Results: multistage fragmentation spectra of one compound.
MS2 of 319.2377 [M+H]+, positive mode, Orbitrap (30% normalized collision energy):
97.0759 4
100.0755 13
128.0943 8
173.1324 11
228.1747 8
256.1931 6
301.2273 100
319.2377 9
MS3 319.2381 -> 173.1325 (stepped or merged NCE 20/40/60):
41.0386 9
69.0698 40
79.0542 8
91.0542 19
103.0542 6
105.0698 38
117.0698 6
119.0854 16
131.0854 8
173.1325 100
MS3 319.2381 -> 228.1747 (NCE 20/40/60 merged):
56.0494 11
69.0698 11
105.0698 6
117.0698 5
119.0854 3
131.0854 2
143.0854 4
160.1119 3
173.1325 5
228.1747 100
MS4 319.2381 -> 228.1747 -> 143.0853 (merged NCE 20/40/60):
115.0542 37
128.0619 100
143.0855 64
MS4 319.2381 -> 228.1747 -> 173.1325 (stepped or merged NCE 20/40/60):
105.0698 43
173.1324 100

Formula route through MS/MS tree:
C19H31N2O2+ -(C6H14N2O2)-> C13H17+
C19H31N2O2+ -(C3H9NO2)-> C16H22N+ -(C5H11N)-> C11H11+
C19H31N2O2+ -(C3H9NO2)-> C16H22N+ -(C3H5N)-> C13H17+
Write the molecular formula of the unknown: C19H30N2O2. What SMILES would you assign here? OCCN1CCN(CC(O)c2ccc(C3CCCC3)cc2)CC1.
